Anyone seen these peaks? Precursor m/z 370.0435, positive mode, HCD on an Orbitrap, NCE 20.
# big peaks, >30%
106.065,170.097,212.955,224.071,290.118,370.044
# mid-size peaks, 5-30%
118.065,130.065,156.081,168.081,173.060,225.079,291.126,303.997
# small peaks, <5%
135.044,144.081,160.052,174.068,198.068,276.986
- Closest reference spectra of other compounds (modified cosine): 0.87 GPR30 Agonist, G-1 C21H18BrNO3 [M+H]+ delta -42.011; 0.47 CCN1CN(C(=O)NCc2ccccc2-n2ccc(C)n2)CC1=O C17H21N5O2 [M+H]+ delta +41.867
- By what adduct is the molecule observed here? [M+H]+
- What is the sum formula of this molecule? C19H16BrNO2
- Which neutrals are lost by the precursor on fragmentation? Br (a bromine radical) to 291.126, BrH (hydrogen bromide) to 290.118
- Which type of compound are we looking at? Quinolines and derivatives / Hydroquinolines
- Assigned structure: Brc1cc2c(cc1C1Nc3ccccc3C3C=CCC31)OCO2
